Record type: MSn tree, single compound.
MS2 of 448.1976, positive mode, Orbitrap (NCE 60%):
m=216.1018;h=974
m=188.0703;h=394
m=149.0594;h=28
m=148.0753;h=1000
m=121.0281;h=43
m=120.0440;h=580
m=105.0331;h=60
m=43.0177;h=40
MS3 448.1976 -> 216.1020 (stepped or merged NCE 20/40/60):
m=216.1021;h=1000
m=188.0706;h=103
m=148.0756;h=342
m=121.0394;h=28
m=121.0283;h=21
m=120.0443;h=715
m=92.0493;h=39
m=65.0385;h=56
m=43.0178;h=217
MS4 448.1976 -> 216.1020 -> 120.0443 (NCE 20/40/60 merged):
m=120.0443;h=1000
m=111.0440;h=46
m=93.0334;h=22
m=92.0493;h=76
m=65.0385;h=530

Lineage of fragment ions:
C24H26N5O4+ -(C11H12N4O2)-> C13H14NO2+ -(C6H8O)-> C7H6NO+
Question: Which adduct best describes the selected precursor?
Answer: [M+H]+
Question: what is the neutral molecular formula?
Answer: C24H25N5O4
Question: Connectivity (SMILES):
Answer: CCOc1ccc(-c2nc(Cn3nnc(C(=O)Nc4ccccc4OC)c3C)c(C)o2)cc1
